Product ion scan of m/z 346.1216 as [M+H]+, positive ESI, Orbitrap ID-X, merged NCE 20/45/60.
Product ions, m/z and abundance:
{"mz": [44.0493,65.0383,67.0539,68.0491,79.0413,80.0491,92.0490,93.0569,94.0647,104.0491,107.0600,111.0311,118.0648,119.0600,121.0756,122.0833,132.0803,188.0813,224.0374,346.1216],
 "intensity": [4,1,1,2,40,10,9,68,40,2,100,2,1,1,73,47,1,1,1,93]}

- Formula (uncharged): C17H19N3O3S
- What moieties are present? lactam; sulfonamide; benzene ring; pyridine
- Structure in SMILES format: C1CCc2cc(S(=O)(=O)N(C)Cc3cccnc3)ccc2NC1=O
